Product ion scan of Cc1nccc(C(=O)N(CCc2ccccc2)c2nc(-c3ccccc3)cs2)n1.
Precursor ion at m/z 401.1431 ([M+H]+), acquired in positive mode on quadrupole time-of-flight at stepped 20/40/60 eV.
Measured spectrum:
Dominant (above 30% of base peak) | 105.070 [C8H9+]	401.144 [C23H21N4OS+]
Intermediate (5-30%) | 77.039 [C6H5+]	79.054 [C6H7+]	93.045 [C5H5N2+]	103.054 [C8H7+]	201.049 [C11H9N2S+]	242.075	269.086 [C14H13N4S+]	373.148 [C22H21N4S+]
Minor (below 5%) | 95.060 [C5H7N2+]	147.027	160.022 [C9H6NS+]	174.038 [C10H8NS+]	176.040 [C9H8N2S+]	189.049 [C10H9N2S+]	203.032	228.060	252.059	297.080 [C15H13N4OS+]
Ion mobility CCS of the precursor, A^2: 192.4
